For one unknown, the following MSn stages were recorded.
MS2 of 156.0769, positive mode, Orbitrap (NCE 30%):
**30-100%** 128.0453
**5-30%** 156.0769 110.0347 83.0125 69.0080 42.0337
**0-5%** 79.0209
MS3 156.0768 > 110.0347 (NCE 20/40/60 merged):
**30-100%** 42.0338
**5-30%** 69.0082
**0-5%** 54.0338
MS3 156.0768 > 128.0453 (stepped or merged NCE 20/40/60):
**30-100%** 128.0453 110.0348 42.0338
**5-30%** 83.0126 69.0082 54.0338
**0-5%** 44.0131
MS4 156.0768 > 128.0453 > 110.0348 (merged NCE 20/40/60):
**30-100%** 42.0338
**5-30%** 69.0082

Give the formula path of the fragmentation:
C6H10N3O2+ -(C2H6O)-> C4H4N3O+
C6H10N3O2+ -(C2H4)-> C4H6N3O2+ -(H2O)-> C4H4N3O+
Question: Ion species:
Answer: [M+H]+
Question: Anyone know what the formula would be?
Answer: C6H9N3O2
Question: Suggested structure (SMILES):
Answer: CCn1nnc(C)c1C(=O)O
